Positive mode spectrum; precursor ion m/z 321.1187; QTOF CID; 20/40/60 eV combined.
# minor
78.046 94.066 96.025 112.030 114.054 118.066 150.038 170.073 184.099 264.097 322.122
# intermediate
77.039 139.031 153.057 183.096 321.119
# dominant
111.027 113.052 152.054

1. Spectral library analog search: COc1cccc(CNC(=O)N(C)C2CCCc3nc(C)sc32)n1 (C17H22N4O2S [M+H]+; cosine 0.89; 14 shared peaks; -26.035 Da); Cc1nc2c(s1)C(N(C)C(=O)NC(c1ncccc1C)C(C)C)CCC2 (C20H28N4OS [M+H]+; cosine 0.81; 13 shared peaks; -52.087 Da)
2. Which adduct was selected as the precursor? [M+H]+
3. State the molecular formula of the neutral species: C15H17FN4OS
4. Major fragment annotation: 139.031 C6H4FN2O+; 113.052 C5H6FN2+
5. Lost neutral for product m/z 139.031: C9H14N2S
6. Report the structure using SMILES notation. Cc1nc2c(s1)C(N(C)C(=O)Nc1ccncc1F)CCC2
